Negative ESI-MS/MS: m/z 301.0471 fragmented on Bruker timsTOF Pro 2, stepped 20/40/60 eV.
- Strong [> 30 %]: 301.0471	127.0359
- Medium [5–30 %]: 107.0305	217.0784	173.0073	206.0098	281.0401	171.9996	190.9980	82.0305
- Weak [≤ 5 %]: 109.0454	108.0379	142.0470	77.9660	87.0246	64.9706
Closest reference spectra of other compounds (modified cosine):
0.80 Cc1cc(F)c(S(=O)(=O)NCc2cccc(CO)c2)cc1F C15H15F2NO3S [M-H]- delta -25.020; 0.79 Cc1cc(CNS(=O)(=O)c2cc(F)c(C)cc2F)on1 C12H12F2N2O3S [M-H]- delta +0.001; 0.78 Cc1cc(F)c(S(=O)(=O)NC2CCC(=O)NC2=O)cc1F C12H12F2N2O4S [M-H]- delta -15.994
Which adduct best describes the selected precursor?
[M-H]-
What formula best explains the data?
C12H12F2N2O3S
Elemental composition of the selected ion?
C12H11F2N2O3S-
Peak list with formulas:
281.0401 C12H10FN2O3S-, 206.0098 C7H6F2NO2S-, 190.9980 C7H5F2O2S-, 173.0073 C7H6FO2S-, 171.9996 C7H5FO2S-, 127.0359 C7H5F2-, 109.0454 C7H6F-, 107.0305 C7H4F-
Suggested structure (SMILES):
Cc1cc(F)c(S(=O)(=O)NCc2ocnc2C)cc1F
